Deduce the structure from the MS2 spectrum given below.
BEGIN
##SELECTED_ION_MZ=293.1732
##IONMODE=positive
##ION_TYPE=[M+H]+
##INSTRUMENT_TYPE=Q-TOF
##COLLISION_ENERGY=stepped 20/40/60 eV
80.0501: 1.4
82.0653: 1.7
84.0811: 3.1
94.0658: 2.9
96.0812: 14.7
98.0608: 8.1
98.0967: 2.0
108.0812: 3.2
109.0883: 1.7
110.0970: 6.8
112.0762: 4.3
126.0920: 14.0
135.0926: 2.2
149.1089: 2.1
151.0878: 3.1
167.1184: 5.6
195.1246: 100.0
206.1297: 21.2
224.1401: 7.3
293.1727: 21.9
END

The [M+H]+ assignment implies a neutral mass of 293.1732 - 1.0073 = 292.1659 Da.
There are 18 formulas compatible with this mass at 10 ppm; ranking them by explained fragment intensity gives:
C13H20N6O2 +3.9 ppm, 100%
C8H21ClN10 +6.9 ppm, 86%
C8H18F2N10 -8.5 ppm, 82%
Alternative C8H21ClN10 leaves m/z 126.0920 unexplained; C13H20N6O2 annotates it as C7H12NO+.
Best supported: C13H20N6O2, mass error +3.9 ppm, RDBE 7.
Key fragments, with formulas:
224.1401 C11H18N3O2+, loss of C2H3N3
206.1297 C11H16N3O+, loss of C2H5N3O
195.1246 C9H15N4O+, loss of C4H6N2O
126.0920 C7H12NO+, loss of C6H9N5O
110.0970 C7H12N+, loss of C6H9N5O2
98.0608 C5H8NO+, loss of C8H13N5O
96.0812 C6H10N+, loss of C7H11N5O2
Q: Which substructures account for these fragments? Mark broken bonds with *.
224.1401 *CC1(O)CCCN(Cc2noc(CC)n2)C1
206.1297 *CC1(*)CCCN(Cc2noc(CC)n2)C1
195.1246 *CN1CCCC(O)(Cn2ccnn2)C1
126.0920 *CN1CCCC(O)(C*)C1
The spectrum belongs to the C13H20N6O2 compound CCc1nc(CN2CCCC(O)(Cn3ccnn3)C2)no1.
